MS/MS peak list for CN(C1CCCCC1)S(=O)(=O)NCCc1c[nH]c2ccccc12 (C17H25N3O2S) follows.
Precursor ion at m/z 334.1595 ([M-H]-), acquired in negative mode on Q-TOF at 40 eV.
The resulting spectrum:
30-100% | 191.086 [C7H15N2O2S-]
5-30% | 78.974 [HNO2S-], 79.982 [H2NO2S-], 91.982 [CH2NO2S-], 109.008, 157.076 [C10H9N2-]
0-5% | 64.971 [HO2S-], 77.966 [NO2S-]
Collision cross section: 173.8
